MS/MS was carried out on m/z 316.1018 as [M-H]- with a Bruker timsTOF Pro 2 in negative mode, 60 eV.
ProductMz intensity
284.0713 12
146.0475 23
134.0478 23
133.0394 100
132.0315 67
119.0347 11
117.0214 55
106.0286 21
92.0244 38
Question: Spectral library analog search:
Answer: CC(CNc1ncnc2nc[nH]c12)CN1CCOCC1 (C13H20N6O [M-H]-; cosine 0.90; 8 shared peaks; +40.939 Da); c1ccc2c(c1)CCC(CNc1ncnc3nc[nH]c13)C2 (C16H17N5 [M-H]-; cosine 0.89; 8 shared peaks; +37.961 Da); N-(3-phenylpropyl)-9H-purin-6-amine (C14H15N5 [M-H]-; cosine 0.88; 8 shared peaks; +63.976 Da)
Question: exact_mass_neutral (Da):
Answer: 317.1088
Question: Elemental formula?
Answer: C15H13F2N5O
Question: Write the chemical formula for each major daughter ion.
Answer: 146.0475 C6H4N5-; 132.0315 C5H2N5-; 119.0347 C5H3N4-
Question: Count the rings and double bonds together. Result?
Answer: 11
Question: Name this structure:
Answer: 5-(3,4-difluorophenyl)-1-(7H-purin-6-yl)pyrrolidin-3-ol
Question: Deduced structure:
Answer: OC1CC(c2ccc(F)c(F)c2)N(c2ncnc3nc[nH]c23)C1
